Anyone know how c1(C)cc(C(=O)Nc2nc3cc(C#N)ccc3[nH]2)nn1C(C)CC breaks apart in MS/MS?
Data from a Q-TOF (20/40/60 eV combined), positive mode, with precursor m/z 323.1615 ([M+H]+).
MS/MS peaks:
# dominant (over 30%)
323.1621 / 165.1027 / 109.0402
# intermediate (5 to 30%)
267.0991
# minor (up to 5%)
159.0669
Collision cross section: 189.3
